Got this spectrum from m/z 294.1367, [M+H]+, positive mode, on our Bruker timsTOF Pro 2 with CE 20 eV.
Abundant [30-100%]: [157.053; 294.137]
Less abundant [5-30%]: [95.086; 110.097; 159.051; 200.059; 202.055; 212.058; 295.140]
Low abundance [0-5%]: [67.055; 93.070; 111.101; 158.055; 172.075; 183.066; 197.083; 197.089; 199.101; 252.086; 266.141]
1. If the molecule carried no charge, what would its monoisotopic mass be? 293.1295
2. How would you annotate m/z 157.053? C7H10ClN2+
3. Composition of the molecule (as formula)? C15H20ClN3O
4. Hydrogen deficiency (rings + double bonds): 7
5. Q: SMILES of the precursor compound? CC(C)c1ncc(Cl)c(C(=O)NC(C2CC2)C2CC2)n1
